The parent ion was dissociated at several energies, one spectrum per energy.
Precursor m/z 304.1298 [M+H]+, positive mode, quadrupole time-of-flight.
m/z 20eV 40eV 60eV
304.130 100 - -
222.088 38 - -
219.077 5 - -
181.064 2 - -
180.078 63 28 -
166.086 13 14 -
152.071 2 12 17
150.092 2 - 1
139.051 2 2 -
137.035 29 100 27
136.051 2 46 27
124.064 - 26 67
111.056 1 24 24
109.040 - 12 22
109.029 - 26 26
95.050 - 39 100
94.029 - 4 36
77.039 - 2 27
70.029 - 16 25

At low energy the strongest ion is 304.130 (C15H18N3O4+), but at high energy 95.050 (C6H7O+) outgrows it.
1. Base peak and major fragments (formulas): 222.088 C10H12N3O3+, 180.078 C8H10N3O2+, 166.086 C9H12NO2+, 152.071 C8H10NO2+, 137.035 C6H5N2O2+, 136.051 C6H6N3O+, 111.056 C5H7N2O+, 109.040 C5H5N2O+
2. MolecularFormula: C15H17N3O4
3. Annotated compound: 2-methyl-6-[3-(5-methylfuran-2-yl)morpholine-4-carbonyl]-2,3-dihydropyridazin-3-one
4. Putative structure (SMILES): Cc1ccc(C2COCCN2C(=O)c2ccc(=O)n(C)n2)o1
